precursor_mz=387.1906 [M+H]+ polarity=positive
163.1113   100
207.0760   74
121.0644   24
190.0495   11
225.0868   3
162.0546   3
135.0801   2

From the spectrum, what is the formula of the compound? C21H26N2O5. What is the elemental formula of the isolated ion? C21H27N2O5+. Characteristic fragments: 121.0644 = methoxybenzyl. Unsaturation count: 10. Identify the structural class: Benzoxazinones. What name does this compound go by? Olodaterol. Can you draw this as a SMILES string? N(CC(O)c1cc(O)cc2c1OCC(=O)N2)C(C)(C)Cc1ccc(OC)cc1. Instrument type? Orbitrap ID-X. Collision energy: 30% (normalized).
